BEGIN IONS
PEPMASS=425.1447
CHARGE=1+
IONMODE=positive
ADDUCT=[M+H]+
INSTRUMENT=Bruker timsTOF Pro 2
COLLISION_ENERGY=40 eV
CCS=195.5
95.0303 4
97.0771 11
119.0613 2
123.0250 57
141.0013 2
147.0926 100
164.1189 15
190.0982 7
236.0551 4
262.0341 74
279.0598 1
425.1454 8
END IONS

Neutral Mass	424.1369
Precursor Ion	C22H22FN4O2S+
Fragments	262.0341 C13H9FNO2S+, 236.0551 C12H11FNOS+, 123.0250 C7H4FO+, 95.0303 C6H4F+
Formula	C22H21FN4O2S
Rdbe	14
Groups	amide; benzene ring; thiophene; pyrimidine; aryl fluoride
Smiles	Cc1cc(NC(=O)c2cccc(F)c2)sc1C(=O)NCCc1cnc(C2CC2)nc1
